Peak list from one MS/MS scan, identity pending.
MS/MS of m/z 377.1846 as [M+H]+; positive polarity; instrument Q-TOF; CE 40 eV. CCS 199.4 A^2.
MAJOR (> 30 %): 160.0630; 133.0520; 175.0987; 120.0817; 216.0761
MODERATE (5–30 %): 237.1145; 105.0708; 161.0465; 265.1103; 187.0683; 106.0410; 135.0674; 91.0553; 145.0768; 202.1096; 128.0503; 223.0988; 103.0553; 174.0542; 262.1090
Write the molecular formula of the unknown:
C19H20N8O
Groups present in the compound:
amide, benzene ring, pyridine, pyrazole
What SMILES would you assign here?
CC(C)n1ncc2cc(NC(=O)C(Cc3ccccc3)n3cnnn3)cnc21
